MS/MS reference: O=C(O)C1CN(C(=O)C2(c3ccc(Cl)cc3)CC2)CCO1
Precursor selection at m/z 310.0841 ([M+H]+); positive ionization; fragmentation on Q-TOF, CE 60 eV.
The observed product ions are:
89.0403, 29 "C7H5+"
115.0549, 885 "C9H7+"
116.0631, 1000 "C9H8+"
125.0160, 57 "C7H6Cl+"
149.0169, 27 "C9H6Cl+"
151.0309, 58 "C9H8Cl+"
